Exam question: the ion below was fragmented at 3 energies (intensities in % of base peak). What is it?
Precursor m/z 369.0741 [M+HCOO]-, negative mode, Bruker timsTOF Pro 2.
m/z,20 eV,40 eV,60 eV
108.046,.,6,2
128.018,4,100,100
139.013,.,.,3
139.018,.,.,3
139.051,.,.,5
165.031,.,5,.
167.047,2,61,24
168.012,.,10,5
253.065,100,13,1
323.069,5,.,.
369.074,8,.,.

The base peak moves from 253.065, C11H13N2O3S-, at the lowest energy to 128.018, C5H6NOS-, at the highest.
Q: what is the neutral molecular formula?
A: C12H15F3N2O3S
Q: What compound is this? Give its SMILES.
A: Cc1sc(=O)n(CC(=O)N2CCC(O)(C(F)(F)F)C2)c1C
